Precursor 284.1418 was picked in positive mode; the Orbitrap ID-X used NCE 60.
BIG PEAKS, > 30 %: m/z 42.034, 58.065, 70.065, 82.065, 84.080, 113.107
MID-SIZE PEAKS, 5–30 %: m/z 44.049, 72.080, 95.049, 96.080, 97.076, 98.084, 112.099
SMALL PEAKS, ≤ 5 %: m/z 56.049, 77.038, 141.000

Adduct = [M+H]+
Candidate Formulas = C12H23ClFNO3 (-1.9 ppm), C14H22NO3P (+2.8 ppm), C13H21N3O2S (-3.3 ppm), C13H18FN3O3 (+4.6 ppm); 9 CHNOPSFCl formulas within 5 ppm
Formula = C13H21N3O2S
Precursor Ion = C13H22N3O2S+
Smiles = CN1CCN(C)C(CNS(=O)(=O)c2ccccc2)C1
